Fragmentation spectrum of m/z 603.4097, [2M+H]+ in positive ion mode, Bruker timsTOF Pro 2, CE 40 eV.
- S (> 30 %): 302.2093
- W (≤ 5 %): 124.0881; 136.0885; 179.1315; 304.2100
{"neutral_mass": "301.2015", "formula": "C15H23N7", "precursor_ion": "C30H47N14+", "smiles": "C1C(NCc2nnc(C3CC3)n2C)CCc2nc(CC)nn21"}
